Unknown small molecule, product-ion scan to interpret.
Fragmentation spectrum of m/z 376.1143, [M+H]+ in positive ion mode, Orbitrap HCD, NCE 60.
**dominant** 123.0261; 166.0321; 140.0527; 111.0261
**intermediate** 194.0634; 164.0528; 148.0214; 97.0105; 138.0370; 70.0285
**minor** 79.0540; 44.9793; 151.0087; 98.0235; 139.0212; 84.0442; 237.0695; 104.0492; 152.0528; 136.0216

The [M+H]+ assignment implies a neutral mass of 376.1143 - 1.0073 = 375.1070 Da.
Considering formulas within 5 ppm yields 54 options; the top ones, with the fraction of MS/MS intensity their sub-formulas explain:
C18H21N3O2S2 -1.3 ppm, 100%
C15H19F2N3O4S +1.6 ppm, 100%
C20H22ClNO2S +2.8 ppm, 99%
C11H18FN9OS2 +2.8 ppm, 99%
C19H22NO3PS +3.3 ppm, 99%
Tied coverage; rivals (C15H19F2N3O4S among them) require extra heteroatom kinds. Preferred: C18H21N3O2S2, -1.3 ppm, RDBE 10.
Given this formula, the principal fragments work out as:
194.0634 C10H12NOS+, loss of C8H10N2OS
166.0321 C8H8NOS+, loss of C10H14N2OS
164.0528 C9H10NS+, loss of C9H12N2O2S
148.0214 C8H6NS+, loss of C10H16N2O2S
140.0527 C7H10NS+, loss of C11H12N2O2S
123.0261 C7H7S+, loss of C11H15N3O2S
111.0261 C6H7S+, loss of C12H15N3O2S
Give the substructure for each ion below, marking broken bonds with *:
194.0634 *CCC(=O)N1CCc2sccc2C1
Final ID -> O=C(CCNC(=O)N1CCc2sccc2C1)N1CCc2sccc2C1 | C18H21N3O2S2
